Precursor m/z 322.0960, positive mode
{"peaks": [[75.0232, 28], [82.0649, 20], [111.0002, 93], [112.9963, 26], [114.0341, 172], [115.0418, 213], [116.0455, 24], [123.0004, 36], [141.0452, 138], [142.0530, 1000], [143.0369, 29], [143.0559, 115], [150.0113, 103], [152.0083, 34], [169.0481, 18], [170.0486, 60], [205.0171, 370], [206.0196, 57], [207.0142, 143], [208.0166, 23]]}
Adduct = [M+H]+
Formula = C15H16ClN3O3
Fragments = 205.0171 C10H6ClN2O+; 142.0530 C9H6N2+; 141.0452 C9H5N2+
Smiles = O=C(c1ccn(-c2cccc(Cl)c2)n1)N1CC(O)CC1CO
Instrument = Bruker timsTOF Pro 2
Collision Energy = 60 eV
Ccs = 176.4
